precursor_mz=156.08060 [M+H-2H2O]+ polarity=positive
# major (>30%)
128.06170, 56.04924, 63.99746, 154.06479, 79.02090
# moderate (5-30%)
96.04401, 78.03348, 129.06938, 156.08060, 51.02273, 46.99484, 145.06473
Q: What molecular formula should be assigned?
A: C11H13NO2
Q: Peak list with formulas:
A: 129.06938 C10H9+; 128.06170 C10H8+; 56.04924 C3H6N+
Q: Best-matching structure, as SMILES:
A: O=C(O)c1ccccc1N1CCCC1
Q: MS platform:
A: Orbitrap ID-X
Q: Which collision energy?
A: NCE 60
